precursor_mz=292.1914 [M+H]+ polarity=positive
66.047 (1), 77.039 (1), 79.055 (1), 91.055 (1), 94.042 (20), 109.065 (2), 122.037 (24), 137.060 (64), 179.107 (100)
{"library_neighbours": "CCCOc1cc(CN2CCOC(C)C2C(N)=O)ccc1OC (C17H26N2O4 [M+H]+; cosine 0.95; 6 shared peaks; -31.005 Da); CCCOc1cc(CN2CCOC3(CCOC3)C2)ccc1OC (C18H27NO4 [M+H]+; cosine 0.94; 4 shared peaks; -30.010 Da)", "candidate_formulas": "C17H25NO3 (+2.3 ppm), C12H26ClN5O (+5.3 ppm), C14H29NO3S (-9.2 ppm); 9 CHNOPSFCl formulas within 10 ppm", "formula": "C17H25NO3", "smiles": "CCCOc1cc(CN2CC3C(CO)C3C2)ccc1OC", "instrument": "Bruker timsTOF Pro 2", "collision_energy": "stepped 20/40/60 eV", "ccs": "179.9"}
